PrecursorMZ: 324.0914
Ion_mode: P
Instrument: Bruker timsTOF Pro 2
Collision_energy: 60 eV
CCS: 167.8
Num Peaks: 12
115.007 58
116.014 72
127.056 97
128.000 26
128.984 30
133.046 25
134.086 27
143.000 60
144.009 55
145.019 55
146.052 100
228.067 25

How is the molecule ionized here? [M+H]+
Neutral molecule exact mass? 323.0837
The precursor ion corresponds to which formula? C15H16ClFN3O2+
Q: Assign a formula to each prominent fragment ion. 146.052 C10H7F+; 143.000 C5H4ClN2O+; 133.046 C9H6F+
Can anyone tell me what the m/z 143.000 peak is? C5H4ClN2O+
Loss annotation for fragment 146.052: C5H9ClN3O2
Formula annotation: C15H15ClFN3O2
What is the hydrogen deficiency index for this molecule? 9
Which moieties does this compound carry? alcohol, methoxy, aniline nitrogen, benzene ring, pyrrolidine, pyrimidine, aryl fluoride
Best-matching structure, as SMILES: COc1ncc(Cl)c(N2CC(O)CC2c2ccc(F)cc2)n1
